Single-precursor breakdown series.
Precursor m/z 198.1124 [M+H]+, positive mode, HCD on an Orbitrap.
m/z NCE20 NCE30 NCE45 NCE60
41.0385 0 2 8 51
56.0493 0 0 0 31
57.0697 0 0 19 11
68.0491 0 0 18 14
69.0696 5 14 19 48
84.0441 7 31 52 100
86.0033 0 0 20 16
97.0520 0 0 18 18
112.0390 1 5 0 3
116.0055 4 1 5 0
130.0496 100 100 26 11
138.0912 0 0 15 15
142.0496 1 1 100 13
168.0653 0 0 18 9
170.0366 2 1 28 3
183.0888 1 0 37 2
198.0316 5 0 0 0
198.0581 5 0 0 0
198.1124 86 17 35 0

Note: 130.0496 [C5H8NO3+] is the top peak at low CE, replaced by 84.0441 [C4H6NO+] once the energy is high.
fragments	183.0888 C9H13NO3+, 168.0653 C8H10NO3+, 142.0496 C6H8NO3+, 138.0912 C8H12NO+, 130.0496 C5H8NO3+, 97.0520 C5H7NO+, 84.0441 C4H6NO+, 69.0696 C5H9+
formula	C10H15NO3
smiles	O=C(O)C1CC(=O)N(C2CCCC2)C1
